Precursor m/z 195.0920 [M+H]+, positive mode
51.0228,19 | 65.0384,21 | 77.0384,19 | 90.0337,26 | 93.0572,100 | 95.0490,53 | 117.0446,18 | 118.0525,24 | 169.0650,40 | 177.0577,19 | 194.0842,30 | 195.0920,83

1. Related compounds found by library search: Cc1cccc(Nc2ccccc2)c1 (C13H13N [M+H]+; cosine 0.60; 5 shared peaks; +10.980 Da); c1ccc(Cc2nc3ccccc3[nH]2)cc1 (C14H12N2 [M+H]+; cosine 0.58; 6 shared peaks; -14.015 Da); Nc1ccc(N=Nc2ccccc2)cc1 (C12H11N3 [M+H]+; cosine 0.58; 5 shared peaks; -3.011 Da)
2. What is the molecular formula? C13H10N2
3. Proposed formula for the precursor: C13H11N2+
4. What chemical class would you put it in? Benzoquinolines
5. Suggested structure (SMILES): Nc1c2ccccc2nc2ccccc12
6. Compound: aminacrine
7. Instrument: Orbitrap ID-X
8. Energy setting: NCE 75
